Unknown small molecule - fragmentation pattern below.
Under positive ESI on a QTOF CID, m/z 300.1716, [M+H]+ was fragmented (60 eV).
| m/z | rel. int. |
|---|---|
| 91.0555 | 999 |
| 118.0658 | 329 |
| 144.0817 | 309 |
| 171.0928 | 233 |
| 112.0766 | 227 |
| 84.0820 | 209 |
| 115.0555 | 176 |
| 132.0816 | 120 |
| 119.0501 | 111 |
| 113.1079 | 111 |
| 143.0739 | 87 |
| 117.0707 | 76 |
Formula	C17H21N3O2
Smiles	Cc1ccc(-c2cc(CN3CCNC(=O)C3(C)C)on2)cc1
